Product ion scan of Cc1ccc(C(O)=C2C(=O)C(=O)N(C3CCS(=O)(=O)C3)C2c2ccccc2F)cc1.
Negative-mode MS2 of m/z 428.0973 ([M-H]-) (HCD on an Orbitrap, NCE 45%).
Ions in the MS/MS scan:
major (> 30 %): 95.0294, 143.0491 | moderate (5–30 %): 211.0912, 239.0860, 219.0800, 262.0855, 148.0318, 191.0851, 267.0808, 41.9980 | minor (≤ 5 %): 75.0232, 310.0865, 247.0746, 93.0337, 209.0757, 139.0190
